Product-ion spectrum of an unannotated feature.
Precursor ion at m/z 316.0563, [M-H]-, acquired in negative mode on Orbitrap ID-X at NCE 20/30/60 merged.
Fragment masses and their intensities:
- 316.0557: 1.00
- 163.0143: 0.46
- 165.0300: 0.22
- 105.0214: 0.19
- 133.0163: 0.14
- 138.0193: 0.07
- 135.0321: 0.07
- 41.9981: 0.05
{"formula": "C14H11N3O6", "name": "Neuraminidase-IN-1", "smiles": "O=C(NN=Cc1ccc(O)c([N+](=O)[O-])c1)c1cc(O)cc(O)c1"}
